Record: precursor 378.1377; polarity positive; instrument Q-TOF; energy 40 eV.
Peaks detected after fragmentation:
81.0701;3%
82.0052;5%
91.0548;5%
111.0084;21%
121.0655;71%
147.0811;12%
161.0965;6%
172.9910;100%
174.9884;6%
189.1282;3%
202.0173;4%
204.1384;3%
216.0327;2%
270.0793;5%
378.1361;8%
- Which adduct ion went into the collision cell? [M+H]+
- What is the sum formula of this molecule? C19H23NO5S
- Annotated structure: c1cc(CC2CCN(C(=O)c3ccc(S(C)(=O)=O)o3)CC2)ccc1OC
